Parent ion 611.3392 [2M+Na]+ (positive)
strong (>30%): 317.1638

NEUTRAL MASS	294.1744
FORMULA	C16H23FN2O2
PRECURSOR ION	C32H46F2N4NaO4+
INSTRUMENT	Bruker timsTOF Pro 2
COLLISION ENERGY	stepped 20/40/60 eV
CCS	243.4
